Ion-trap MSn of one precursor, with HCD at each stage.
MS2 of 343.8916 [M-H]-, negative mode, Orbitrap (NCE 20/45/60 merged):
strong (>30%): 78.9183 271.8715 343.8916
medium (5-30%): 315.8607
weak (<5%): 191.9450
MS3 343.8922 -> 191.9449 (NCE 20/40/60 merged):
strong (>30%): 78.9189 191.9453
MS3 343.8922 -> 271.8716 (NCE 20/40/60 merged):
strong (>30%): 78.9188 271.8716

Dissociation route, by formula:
C11H8Br2NO2- -(C3H5BrO2)-> C8H3BrN-
C11H8Br2NO2- -(C3H4O2)-> C8H4Br2N-
{"formula": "C11H9Br2NO2", "smiles": "CCOC(=O)c1cc2c(Br)cc(Br)cc2[nH]1"}
